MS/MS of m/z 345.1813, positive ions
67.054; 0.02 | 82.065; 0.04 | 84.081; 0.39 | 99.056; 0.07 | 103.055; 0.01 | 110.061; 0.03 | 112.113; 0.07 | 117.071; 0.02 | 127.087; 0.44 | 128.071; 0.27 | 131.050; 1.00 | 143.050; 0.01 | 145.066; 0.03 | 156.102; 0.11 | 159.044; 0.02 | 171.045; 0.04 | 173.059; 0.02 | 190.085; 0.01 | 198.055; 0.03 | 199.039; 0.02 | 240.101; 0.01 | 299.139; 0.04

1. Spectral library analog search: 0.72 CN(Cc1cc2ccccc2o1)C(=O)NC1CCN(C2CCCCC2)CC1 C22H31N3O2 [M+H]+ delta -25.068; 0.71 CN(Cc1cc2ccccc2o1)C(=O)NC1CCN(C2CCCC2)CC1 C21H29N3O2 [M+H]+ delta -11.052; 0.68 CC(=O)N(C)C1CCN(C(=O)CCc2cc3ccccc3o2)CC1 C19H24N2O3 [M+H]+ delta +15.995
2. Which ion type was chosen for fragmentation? [M+H]+
3. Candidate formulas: C19H24N2O4 (+1.2 ppm), C11H28N4O6S (+3.1 ppm), C22H23F3 (-3.4 ppm), C20H25FN2S (+5.2 ppm), C11H25FN4O7 (+9.6 ppm); 51 CHNOPSFCl formulas within 10 ppm
4. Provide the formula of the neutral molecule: C19H24N2O4
5. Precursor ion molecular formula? C19H25N2O4+
6. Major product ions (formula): 171.045 C11H7O2+; 156.102 C8H14NO2+; 131.050 C9H7O+; 128.071 C6H10NO2+; 127.087 C6H11N2O+; 112.113 C7H14N+; 84.081 C5H10N+; 82.065 C5H8N+
7. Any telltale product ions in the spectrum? 84.081 = tetrahydropyridinium (piperidine type)
8. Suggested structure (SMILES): CCOC(=O)N1CCC(NC(=O)CCc2cc3ccccc3o2)CC1
9. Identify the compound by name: ethyl 4-[3-(1-benzofuran-2-yl)propanamido]piperidine-1-carboxylate
10. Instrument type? Bruker timsTOF Pro 2
11. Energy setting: 40 eV
12. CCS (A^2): 183.2
